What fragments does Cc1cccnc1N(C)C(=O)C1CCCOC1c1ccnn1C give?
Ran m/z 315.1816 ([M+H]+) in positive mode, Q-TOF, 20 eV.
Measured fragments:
strong (>30%): 193.0977 [C10H13N2O2+] 123.0922 [C7H11N2+] 315.1825 [C17H23N4O2+]
medium (5-30%): 297.1719 [C17H21N4O+] 175.0871 [C10H11N2O+] 149.0716 [C8H9N2O+] 206.1294 [C11H16N3O+] 165.0666 [C8H9N2O2+] 147.0922 [C9H11N2+]
weak (<5%): 215.1297 [C12H15N4+] 124.0764 [C7H10NO+] 233.1294 [C13H17N2O2+] 149.1080 [C9H13N2+] 92.0506 [C6H6N+] 165.1026 [C9H13N2O+]
Ion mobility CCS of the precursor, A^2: 171.6
